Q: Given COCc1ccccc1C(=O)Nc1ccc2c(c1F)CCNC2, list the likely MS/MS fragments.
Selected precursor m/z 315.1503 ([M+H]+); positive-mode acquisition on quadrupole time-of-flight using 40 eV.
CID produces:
91.055,53
119.050,64
149.060,100
176.052,12
179.086,9
189.049,8
206.097,13
207.084,15
216.082,15
234.092,47
236.088,10
237.082,10
239.079,8
251.075,8
254.098,70
266.098,12
283.125,11
